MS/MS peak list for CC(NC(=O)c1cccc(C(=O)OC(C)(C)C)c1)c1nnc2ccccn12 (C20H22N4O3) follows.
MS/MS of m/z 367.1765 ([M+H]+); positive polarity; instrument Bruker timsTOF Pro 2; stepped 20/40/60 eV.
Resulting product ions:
over 30%: [120.0563	146.0719	149.0242	311.1150]
5 to 30%: [93.0452	121.0289	367.1774]
up to 5%: [78.0346]
CCS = 202.0
